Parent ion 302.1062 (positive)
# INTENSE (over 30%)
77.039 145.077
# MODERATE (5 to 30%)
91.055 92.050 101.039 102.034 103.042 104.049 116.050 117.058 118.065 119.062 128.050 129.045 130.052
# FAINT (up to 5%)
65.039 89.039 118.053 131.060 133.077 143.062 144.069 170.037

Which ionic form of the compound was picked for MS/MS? [M+H]+
Exact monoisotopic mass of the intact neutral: 301.0982
Molecular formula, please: C16H16ClN3O
Which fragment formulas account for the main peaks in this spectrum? 145.077 C9H9N2+, 128.050 C9H6N+, 118.065 C8H8N+, 117.058 C8H7N+, 104.049 C7H6N+, 103.042 C7H5N+, 92.050 C6H6N+, 77.039 C6H5+
Substructure-indicative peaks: 91.055 = benzyl/tropylium; 77.039 = phenyl
Anyone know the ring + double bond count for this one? 10
Suggested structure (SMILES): c1cccc2c1nc(CNc1cc(CO)ccc1Cl)n2C
MS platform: Bruker timsTOF Pro 2
Collision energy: 60 eV
Collision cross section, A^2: 167.8
